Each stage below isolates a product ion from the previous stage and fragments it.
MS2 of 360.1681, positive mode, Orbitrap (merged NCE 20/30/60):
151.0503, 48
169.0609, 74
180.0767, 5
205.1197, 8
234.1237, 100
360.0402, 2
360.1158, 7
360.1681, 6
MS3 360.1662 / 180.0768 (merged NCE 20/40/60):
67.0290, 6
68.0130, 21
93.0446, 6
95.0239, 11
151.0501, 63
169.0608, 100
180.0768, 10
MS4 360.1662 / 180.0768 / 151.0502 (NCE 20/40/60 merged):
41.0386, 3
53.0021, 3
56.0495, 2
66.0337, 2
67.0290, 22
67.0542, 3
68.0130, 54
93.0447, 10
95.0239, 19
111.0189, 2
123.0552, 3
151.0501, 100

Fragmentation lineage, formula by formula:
C17H22N5O4+, minus C9H12N2O2 gives C8H10N3O2+, minus CH3N gives C7H7N2O2+
Adduct	[M+H]+
Formula	C17H21N5O4
Smiles	COc1cncc(OC2CCCN(C(=O)c3cc4n(n3)CCCO4)C2)n1
